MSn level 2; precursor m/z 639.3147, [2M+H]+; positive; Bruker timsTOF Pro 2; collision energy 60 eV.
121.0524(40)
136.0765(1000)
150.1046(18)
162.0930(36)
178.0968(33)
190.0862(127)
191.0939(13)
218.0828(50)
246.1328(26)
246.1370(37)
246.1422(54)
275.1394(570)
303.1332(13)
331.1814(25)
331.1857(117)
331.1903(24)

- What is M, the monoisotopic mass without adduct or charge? 319.1532
- Which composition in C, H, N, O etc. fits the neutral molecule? C16H21N3O4
- Parent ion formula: C32H43N6O8+
- Which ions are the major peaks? 275.1394 C15H19N2O3+, 218.0828 C12H12NO3+, 190.0862 C11H12NO2+, 162.0930 C10H12NO+, 136.0765 C8H10NO+
- What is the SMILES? COc1ccccc1N1CC(C(=O)NC(C)(C)C(N)=O)CC1=O
